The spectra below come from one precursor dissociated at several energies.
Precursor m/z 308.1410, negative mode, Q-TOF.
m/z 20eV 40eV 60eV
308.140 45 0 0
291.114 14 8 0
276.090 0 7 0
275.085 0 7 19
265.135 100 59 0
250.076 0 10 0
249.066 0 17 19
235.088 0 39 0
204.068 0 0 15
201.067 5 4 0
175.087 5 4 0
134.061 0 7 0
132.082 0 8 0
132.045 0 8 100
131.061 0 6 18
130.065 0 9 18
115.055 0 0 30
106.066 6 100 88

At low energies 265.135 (C17H17N2O-) dominates the spectrum; 132.045 (C8H6NO-) does so at high energies.
1. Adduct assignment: [M-H]-
2. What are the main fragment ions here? 291.114 C18H15N2O2-; 265.135 C17H17N2O-; 249.066 C15H9N2O2-; 235.088 C15H11N2O-; 204.068 C14H8N2-; 132.045 C8H6NO-; 131.061 C8H7N2-; 130.065 C9H8N-
3. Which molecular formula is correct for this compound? C18H19N3O2
4. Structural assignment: NC(=O)C1c2ccccc2CCN1C(=O)c1cc[nH]c1C1CC1
